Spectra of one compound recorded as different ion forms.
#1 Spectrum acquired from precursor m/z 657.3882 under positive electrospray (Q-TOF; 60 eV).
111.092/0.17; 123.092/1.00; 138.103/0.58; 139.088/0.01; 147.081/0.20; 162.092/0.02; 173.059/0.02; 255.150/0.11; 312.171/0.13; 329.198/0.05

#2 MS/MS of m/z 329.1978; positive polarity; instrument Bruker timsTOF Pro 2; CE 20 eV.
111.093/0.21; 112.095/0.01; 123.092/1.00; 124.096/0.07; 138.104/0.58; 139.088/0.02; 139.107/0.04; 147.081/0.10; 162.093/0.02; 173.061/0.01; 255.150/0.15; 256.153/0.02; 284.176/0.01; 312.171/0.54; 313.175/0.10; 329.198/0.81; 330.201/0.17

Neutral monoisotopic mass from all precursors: 328.1905 from 657.3882 as [2M+H]+; 328.1905 from 329.1978 as [M+H]+.
Formula	C18H24N4O2
Fragments	from the [M+H]+ precursor, 312.171 C18H22N3O2+, 147.081 C10H11O+, 138.104 C7H12N3+, 123.092 C7H11N2+, 111.093 C6H11N2+
Smiles	Cc1nn(C)c(C)c1CNC(=O)C1(N)CCc2c(OC)cccc21
